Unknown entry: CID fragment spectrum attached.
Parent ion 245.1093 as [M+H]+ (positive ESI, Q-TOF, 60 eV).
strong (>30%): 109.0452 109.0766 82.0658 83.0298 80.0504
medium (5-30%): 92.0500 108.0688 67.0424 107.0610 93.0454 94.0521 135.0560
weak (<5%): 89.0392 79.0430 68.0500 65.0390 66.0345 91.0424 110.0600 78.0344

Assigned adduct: [M+H]+. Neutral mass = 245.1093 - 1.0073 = 244.1020 Da.
Formula: C14H13FN2O, +3.4 ppm, RDBE 9 (one of 14 candidates at 10 ppm).
Fragments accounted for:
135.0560 C7H7N2O+, loss of C7H7F
109.0452 C7H6F+, loss of C7H8N2O; fluorobenzyl
94.0521 C5H6N2+, loss of C9H8FO
92.0500 C6H6N+, loss of C8H8FNO
Interpreted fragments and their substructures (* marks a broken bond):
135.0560 *C(=O)Nc1cccnc1C
109.0452 *Cc1ccc(F)cc1
94.0521 *Nc1cccnc1*
92.0500 *c1cccnc1C
This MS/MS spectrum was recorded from Cc1ncccc1NC(=O)Cc1ccc(F)cc1, which has the formula C14H13FN2O.
